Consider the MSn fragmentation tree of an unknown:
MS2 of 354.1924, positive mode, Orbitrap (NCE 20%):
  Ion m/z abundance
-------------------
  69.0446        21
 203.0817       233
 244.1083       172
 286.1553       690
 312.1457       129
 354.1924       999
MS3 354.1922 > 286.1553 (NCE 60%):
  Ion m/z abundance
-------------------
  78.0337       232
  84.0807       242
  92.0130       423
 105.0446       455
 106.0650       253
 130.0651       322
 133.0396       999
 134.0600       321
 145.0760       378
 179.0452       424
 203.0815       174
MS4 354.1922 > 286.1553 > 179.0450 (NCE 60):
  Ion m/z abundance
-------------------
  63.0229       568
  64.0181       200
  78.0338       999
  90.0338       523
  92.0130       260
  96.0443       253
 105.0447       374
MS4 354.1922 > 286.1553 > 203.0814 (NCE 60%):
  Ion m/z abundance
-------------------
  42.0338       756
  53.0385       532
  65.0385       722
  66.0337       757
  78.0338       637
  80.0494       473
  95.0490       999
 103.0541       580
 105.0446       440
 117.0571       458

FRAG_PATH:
C19H24N5O2+ -(C3H4N2)-> C16H20N3O2+ -(C5H9N)-> C11H11N2O2+
adduct	[M+H]+
formula	C19H23N5O2
smiles	Cc1cc(C(=O)N2CCCC(n3ccnc3)C2)c2c(C(C)C)noc2n1
